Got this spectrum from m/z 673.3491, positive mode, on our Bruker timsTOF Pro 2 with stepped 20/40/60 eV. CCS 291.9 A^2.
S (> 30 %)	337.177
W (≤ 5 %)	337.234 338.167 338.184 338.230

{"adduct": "[2M+H]+", "formula": "C18H20N6O", "precursor_ion": "C36H41N12O2+"}
